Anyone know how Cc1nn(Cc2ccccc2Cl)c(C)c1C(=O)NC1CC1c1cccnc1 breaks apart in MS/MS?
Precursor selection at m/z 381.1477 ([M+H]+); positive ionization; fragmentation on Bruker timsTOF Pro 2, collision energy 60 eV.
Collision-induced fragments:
125.016 (100, C7H6Cl+), 123.056 (3, C6H7N2O+), 118.065 (3, C8H8N+), 117.058 (3, C8H7N+), 99.000 (5), 91.054 (2, C7H7+), 89.039 (10, C7H5+)
